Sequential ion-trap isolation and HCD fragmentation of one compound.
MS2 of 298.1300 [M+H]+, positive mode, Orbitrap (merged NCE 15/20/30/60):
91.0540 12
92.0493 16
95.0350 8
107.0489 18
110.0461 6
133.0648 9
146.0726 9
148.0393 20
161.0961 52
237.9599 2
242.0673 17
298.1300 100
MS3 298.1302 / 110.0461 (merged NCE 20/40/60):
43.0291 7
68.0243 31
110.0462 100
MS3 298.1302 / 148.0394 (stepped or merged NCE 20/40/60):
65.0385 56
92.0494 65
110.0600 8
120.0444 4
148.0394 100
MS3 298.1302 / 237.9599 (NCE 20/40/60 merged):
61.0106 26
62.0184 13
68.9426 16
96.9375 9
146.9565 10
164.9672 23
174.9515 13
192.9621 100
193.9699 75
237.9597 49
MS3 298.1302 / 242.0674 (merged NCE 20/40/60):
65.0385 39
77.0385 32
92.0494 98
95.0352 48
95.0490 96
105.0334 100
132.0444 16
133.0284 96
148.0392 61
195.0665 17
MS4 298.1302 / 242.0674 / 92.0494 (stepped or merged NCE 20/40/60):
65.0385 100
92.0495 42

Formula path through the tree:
C15H16N5O2+, minus C12H12O2 gives C3H4N5+
C15H16N5O2+, minus C4H8 gives C11H8N5O2+
{"formula": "C15H15N5O2", "smiles": "CC1(C)CC(c2nc(-c3ncn[nH]3)no2)c2ccccc2O1"}
